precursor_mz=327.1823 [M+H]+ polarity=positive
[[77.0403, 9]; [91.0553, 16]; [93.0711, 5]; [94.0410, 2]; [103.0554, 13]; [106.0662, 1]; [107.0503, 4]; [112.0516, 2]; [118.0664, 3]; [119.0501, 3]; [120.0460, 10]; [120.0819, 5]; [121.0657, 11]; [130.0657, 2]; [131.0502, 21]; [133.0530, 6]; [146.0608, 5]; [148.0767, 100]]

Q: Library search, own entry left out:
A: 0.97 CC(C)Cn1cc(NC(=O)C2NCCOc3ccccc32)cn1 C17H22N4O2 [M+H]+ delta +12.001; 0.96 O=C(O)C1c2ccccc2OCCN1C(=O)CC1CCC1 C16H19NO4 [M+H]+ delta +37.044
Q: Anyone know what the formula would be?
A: C18H22N4O2
Q: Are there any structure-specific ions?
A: 91.0553 = benzyl/tropylium, 77.0403 = phenyl
Q: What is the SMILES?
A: O=C(Nc1cnn(C2CCCC2)c1)C1NCCOc2ccccc21
Q: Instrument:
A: Bruker timsTOF Pro 2
Q: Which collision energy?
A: 60 eV
Q: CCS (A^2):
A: 188.3
